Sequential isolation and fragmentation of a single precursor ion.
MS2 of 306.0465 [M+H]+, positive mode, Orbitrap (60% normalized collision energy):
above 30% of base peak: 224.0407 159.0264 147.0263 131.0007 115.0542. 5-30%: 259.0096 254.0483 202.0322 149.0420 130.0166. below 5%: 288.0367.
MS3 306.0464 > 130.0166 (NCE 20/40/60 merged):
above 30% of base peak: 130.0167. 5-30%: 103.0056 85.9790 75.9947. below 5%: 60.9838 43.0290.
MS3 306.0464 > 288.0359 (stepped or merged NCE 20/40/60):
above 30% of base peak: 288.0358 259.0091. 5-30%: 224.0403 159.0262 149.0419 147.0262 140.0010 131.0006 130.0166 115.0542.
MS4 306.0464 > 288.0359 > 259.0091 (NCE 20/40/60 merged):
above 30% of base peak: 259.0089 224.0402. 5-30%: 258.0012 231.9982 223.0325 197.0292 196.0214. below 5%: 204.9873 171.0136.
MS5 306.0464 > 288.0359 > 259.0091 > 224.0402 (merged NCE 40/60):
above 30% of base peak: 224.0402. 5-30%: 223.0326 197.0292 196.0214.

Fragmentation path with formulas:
C14H13ClN3OS+ -(C10H8OS)-> C4H5ClN3+
C14H13ClN3OS+ -(H2O)-> C14H11ClN3S+ -(CH3N)-> C13H8ClN2S+ -(Cl)-> C13H8N2S+
1. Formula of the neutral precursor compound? C14H12ClN3OS
2. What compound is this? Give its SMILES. OC(CNc1ncc(Cl)cn1)c1csc2ccccc12
